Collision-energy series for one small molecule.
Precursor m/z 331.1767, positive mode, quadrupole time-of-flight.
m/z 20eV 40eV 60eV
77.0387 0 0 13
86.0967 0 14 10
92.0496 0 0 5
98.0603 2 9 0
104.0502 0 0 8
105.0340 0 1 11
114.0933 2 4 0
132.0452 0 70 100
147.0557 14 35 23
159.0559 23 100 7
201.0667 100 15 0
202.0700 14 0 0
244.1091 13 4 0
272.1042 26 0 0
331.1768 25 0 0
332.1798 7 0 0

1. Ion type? [M+H]+
2. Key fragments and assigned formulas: 272.1042 C14H14N3O3+, 244.1091 C13H14N3O2+, 201.0667 C11H9N2O2+, 159.0559 C9H7N2O+, 147.0557 C8H7N2O+, 86.0967 C5H12N+, 77.0387 C6H5+
3. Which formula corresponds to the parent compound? C17H22N4O3
4. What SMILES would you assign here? CCCNC(=O)C(C)NC(=O)CCn1ncc(=O)c2ccccc21
